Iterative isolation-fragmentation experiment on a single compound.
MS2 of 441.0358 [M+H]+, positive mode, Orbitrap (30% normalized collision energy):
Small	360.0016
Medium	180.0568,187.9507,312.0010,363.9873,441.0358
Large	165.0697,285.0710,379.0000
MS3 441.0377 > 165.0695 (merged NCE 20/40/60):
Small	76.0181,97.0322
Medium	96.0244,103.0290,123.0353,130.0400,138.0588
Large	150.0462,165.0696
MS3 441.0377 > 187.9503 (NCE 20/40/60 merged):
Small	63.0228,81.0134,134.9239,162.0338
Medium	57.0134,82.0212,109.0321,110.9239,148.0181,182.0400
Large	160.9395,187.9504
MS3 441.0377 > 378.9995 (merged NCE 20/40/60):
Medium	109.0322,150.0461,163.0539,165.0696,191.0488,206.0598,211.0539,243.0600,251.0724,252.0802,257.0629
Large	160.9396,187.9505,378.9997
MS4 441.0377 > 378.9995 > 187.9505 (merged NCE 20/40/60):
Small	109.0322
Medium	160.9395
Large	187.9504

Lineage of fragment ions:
C17H16BrF2N4O3+ -(C11H12FN3O3)-> C6H4BrFN+
C17H16BrF2N4O3+ -(C2H6O2)-> C15H10BrF2N4O+ -(C9H6FN3O)-> C6H4BrFN+
Formula	C17H15BrF2N4O3
Name	Binimetinib
Smiles	Cn1cnc2c(F)c(Nc3ccc(Br)cc3F)c(C(=O)NOCCO)cc21
